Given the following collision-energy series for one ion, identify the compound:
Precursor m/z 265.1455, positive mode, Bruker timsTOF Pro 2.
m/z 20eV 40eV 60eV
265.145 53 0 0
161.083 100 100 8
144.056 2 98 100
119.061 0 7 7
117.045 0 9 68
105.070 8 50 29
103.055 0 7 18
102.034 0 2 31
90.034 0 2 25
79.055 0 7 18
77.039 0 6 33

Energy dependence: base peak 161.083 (C8H9N4+) at low CE -> 144.056 (C8H6N3+) at high CE.
What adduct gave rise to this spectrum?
[M+H]+
Assign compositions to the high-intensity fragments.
161.083 C8H9N4+; 144.056 C8H6N3+; 105.070 C8H9+; 103.055 C8H7+; 102.034 C7H4N+; 79.055 C6H7+; 77.039 C6H5+
What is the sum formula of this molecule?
C16H16N4
Candidate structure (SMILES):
CC(Nc1nc(N)nc2ccccc12)c1ccccc1
Compound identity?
N4-(1-phenylethyl)quinazoline-2,4-diamine
